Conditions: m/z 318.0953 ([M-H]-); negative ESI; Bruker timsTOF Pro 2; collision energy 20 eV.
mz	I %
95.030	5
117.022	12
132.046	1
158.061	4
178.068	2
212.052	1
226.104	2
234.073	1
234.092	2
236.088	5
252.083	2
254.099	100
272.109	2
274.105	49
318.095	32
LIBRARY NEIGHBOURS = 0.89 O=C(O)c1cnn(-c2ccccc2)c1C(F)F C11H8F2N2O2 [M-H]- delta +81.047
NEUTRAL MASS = 319.1020
CANDIDATE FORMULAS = C17H15F2NO3 (+1.8 ppm), C10H23FNO5PS (+2.2 ppm), C10H20F2NO6P (+9.2 ppm); 56 CHNOPSFCl formulas within 10 ppm
FORMULA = C17H15F2NO3
FRAGMENTS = 274.105 C16H14F2NO-; 254.099 C16H13FNO-; 117.022 C7H3NO-
NEUTRAL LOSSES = CO2 (carbon dioxide) to 274.105
SMILES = O=C(O)c1ccc(C(=O)NCCCc2cccc(F)c2)c(F)c1
